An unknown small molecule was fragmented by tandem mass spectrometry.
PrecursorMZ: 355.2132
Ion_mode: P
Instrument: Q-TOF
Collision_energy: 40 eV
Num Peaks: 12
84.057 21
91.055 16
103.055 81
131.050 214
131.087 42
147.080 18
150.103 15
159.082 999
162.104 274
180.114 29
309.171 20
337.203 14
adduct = [M+H]+
formula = C20H26N4O2
smiles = Cn1cnnc1C1CC(O)C(CNC(=O)c2cccc(C3CCC3)c2)C1
